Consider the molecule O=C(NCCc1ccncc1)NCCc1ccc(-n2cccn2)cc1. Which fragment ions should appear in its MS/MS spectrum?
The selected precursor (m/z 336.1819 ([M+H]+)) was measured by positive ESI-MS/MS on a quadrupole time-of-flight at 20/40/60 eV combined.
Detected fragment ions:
106.066:1.00
336.183:0.21
214.098:0.09
171.092:0.04
77.039:0.03
231.124:0.02
78.035:0.02
Ion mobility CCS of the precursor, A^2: 170.2
